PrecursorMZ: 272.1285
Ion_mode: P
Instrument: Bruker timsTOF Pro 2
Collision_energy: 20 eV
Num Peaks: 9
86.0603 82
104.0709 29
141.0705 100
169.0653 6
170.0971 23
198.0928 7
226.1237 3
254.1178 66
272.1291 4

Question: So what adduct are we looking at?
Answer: [M+H]+
Question: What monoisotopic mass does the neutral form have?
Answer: 271.1208
Question: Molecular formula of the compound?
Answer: C16H17NO3
Question: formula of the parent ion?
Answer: C16H18NO3+
Question: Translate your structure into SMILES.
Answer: CC(CNC(=O)Cc1cccc2ccccc12)C(=O)O
